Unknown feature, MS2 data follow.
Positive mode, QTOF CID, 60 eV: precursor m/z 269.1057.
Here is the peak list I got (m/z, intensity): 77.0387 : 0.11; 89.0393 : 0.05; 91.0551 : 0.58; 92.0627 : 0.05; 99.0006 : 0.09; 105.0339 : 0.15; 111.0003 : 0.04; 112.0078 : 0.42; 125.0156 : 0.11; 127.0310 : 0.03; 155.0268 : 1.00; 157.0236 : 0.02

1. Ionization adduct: [M+H]+
2. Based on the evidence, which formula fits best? C13H17ClN2O2
3. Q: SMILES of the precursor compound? COc1ccc(CC(=O)N2CCC(N)C2)c(Cl)c1
